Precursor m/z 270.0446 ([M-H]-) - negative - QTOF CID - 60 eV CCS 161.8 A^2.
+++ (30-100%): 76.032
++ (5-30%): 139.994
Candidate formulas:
C11H13NO5S (+1.6 ppm), C8H14FNO6S (-2.6 ppm), C13H10N3O2P (+3.0 ppm), C12H9N5OS (-3.3 ppm); 32 CHNOPSFCl formulas within 10 ppm
What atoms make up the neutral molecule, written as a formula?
C11H13NO5S
What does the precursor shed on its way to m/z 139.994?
C5H8NO3
Which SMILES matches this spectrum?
CN(C)C(=O)CS(=O)(=O)c1ccc(C(=O)O)cc1
